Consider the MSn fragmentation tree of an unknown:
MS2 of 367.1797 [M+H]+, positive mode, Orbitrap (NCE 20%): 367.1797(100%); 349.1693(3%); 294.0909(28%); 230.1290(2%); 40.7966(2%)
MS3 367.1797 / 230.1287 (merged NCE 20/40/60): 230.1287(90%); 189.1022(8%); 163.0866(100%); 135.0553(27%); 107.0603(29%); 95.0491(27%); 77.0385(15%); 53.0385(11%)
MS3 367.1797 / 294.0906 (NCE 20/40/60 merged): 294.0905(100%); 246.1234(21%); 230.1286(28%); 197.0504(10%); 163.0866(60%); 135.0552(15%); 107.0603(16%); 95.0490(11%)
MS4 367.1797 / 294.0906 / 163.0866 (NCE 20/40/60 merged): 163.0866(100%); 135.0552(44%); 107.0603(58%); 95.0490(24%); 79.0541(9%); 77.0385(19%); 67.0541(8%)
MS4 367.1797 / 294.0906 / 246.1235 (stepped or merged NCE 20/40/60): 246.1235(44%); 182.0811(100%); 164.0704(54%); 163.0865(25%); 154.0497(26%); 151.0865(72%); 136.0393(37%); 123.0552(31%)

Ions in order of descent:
C17H27N4O3S+, minus C4H11NO2S gives C13H16N3O+
C17H27N4O3S+, minus C4H11N gives C13H16N3O3S+, minus OS gives C13H16N3O2+
1. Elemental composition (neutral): C17H26N4O3S
2. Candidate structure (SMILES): CCn1c(C)c(-c2nc(C3CC3)no2)c(S(=O)(=O)NCC(C)C)c1C
3. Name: 4-(3-CYCLOPROPYL-1,2,4-OXADIAZOL-5-YL)-1-ETHYL-2,5-DIMETHYL-N-(2-METHYLPROPYL)-1H-PYRROLE-3-SULFONAMIDE
